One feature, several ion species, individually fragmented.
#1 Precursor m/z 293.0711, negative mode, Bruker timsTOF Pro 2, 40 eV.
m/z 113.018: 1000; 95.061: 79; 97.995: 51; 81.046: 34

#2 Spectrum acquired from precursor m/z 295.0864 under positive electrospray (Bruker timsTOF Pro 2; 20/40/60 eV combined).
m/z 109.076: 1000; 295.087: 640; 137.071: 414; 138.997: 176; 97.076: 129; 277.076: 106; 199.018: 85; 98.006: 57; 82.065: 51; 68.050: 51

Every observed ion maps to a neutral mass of 294.0784 from 293.0711 as [M-H]-; 294.0791 from 295.0864 as [M+H]+.
FORMULA	C12H14N4O3S
FRAGMENTS	from the [M-H]- precursor, 113.018 C4H5N2S-, 95.061 C5H7N2-, 81.046 C4H5N2-
SMILES	Cc1cc(C)n(CC(=O)NCc2nc(C(=O)O)cs2)n1
NAME	2-{[2-(3,5-dimethyl-1H-pyrazol-1-yl)acetamido]methyl}-1,3-thiazole-4-carboxylic acid
